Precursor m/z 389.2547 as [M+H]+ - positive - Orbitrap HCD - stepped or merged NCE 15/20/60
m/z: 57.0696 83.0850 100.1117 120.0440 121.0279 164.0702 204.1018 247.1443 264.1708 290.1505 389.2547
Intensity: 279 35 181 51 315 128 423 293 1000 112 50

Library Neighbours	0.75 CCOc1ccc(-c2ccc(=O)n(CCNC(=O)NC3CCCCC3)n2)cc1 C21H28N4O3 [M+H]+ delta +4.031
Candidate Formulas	C21H32N4O3 (0.0 ppm), C16H33ClN8O (+2.2 ppm), C20H37ClN2O3 (-4.8 ppm); 20 CHNOPSFCl formulas within 5 ppm
Formula	C21H32N4O3
Rdbe	8
Groups	amide; urea; benzene ring
Smiles	CC(C)(C)C(=O)Nc1ccc(C(=O)NCCNC(=O)NC2CCCCC2)cc1
